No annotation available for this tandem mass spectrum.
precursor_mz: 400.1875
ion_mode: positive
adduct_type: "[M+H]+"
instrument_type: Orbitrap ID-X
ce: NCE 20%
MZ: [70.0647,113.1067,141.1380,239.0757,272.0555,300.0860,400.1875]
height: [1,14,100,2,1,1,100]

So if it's [M+H]+, the molecule itself is 400.1875 - 1.0073 = 399.1802 Da.
Taking C22H29N3S2 from the 43 candidates at 5 ppm (-0.2 ppm error, RDBE 10).
Fragment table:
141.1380 C8H17N2+, loss of C14H13NS2
113.1067 C6H13N2+, loss of C16H17NS2
Product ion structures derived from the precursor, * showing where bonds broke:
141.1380 *CCCN1CCN(C)CC1
113.1067 *CN1CCN(C)CC1
Based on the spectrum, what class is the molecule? Benzothiazines / Phenothiazines
Assigned: thiethylperazine / C22H29N3S2 / CCSc1ccc2c(c1)N(CCCN1CCN(C)CC1)c1ccccc1S2
